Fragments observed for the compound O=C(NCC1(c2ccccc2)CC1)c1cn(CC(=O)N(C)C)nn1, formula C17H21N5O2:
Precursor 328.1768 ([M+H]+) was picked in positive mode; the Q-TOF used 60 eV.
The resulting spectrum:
77.0390 16
82.0294 6
86.0609 9
91.0548 100
103.0547 68
115.0551 22
116.0621 29
127.0557 7
128.0623 12
129.0702 12
131.0861 10
167.0724 3
